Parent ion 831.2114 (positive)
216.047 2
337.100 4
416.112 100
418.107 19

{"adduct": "[2M+H]+", "neutral_mass": "415.1024", "formula": "C20H21N3O3S2", "smiles": "CNS(=O)(=O)c1ccc(CNC(=O)c2sc(Cc3ccccc3)nc2C)cc1", "instrument": "Bruker timsTOF Pro 2", "collision_energy": "20/40/60 eV combined", "ccs": "277.7"}
